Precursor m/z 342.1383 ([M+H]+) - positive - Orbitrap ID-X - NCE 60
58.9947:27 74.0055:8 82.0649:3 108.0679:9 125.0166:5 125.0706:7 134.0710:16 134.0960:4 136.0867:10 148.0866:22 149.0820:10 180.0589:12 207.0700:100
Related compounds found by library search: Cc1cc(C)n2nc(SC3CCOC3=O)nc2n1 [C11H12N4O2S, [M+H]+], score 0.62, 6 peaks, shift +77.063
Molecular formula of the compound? C17H19N5OS
Major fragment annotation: 207.0700 C9H11N4S+; 149.0820 C7H9N4+; 134.0960 C9H12N+; 74.0055 C2H4NS+; 58.9947 C2H3S+
Which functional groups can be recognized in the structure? amide; thioether; benzene ring; pyrimidine
Structure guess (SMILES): Cc1ccc(NC(=O)C(C)Sc2nc3nc(C)cc(C)n3n2)cc1
